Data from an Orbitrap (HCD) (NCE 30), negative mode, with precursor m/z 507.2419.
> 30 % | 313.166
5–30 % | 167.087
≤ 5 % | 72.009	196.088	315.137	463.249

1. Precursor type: [M-H]-
2. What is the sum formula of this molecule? C31H32N4O3
3. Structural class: Benzene and substituted derivatives / Diphenylmethanes
4. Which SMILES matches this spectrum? Cc1cc(Cn2cnc3c2CC(C(=O)O)N(C(=O)C(c2ccccc2)c2ccccc2)C3)ccc1N(C)C
